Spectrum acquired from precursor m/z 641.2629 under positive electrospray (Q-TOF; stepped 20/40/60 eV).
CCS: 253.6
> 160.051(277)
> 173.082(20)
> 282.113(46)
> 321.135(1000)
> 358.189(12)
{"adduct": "[2M+H]+", "formula": "C18H16N4O2", "fragments": "321.135 C18H17N4O2+, 160.051 C8H6N3O+", "smiles": "c1(C(=O)N(C)c2ccc(OCC#C)cc2)cnc2c(c1)ncn2C"}
